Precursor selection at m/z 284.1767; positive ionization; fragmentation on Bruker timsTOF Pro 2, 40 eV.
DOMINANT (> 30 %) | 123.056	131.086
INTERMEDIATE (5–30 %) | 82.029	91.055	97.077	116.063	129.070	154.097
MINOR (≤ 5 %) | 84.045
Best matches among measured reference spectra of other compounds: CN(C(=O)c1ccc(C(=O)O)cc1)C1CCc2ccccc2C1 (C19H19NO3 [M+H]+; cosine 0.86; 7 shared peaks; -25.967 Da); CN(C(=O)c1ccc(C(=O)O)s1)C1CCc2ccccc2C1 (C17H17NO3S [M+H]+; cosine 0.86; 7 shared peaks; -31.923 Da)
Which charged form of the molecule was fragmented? [M+H]+
Formula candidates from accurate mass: C9H23ClFN7 (+2.4 ppm), C7H22FN9S (-3.1 ppm), C17H21N3O (+3.4 ppm), C12H21F4N3 (+8.0 ppm); 14 CHNOPSFCl formulas within 10 ppm
What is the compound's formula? C17H21N3O
Propose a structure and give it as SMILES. Cc1c(C(=O)N(C)C2CCCc3ccccc32)cnn1C
Identify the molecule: N,1,5-trimethyl-N-(1,2,3,4-tetrahydronaphthalen-1-yl)-1H-pyrazole-4-carboxamide
